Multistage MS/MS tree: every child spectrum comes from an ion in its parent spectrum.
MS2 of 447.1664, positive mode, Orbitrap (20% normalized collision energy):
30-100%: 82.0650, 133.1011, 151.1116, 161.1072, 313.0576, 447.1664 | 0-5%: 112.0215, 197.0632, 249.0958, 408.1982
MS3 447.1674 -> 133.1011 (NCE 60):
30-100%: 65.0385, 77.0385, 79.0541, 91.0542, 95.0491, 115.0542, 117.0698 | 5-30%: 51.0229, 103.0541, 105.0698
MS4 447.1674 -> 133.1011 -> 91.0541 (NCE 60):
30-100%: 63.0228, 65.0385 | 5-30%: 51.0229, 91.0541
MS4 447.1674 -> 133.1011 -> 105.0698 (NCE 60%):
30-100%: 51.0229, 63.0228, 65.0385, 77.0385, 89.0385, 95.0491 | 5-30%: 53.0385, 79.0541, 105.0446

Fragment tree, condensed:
C19H26F3N4O3S+ -(C9H13F3N4O3S)-> C10H13+ -(C3H6)-> C7H7+
C19H26F3N4O3S+ -(C9H13F3N4O3S)-> C10H13+ -(C2H4)-> C8H9+
Adduct	[M+H]+
Formula	C19H25F3N4O3S
Smiles	Cc1cc(C)c(C)c(S(=O)(=O)N2CCC(n3nc(C(F)(F)F)n(C)c3=O)CC2)c1C
